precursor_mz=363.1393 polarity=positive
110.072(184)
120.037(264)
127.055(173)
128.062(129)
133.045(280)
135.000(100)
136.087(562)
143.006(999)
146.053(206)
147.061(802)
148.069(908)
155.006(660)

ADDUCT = [M+H]+
CANDIDATE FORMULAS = C18H20ClFN4O (+2.9 ppm), C13H20F2N6O2S (-4.5 ppm), C16H22N6S2 (-7.5 ppm); 102 CHNOPSFCl formulas within 10 ppm
FORMULA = C18H20ClFN4O
RDBE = 10
SMILES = c1(F)ccc(C2(CNC(=O)C3CCc4nnc(C)n4C3)CC2)c(Cl)c1
INSTRUMENT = Bruker timsTOF Pro 2
COLLISION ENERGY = 60 eV
